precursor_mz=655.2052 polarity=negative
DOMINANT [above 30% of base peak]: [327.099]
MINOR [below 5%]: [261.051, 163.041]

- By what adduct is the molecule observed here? [2M-H]-
- Formula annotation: C17H16N2O5
- How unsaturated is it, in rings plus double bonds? 11
- Chemical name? 3-[(3-methyl-2-oxo-2,3-dihydro-1,3-benzoxazol-6-yl)carbamoyl]bicyclo[2.2.1]hept-5-ene-2-carboxylic acid
- Predicted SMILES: Cn1c(=O)oc2cc(NC(=O)C3C4C=CC(C4)C3C(=O)O)ccc21
- Which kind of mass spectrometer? Bruker timsTOF Pro 2
- CE: 20 eV
- CCS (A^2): 239.6
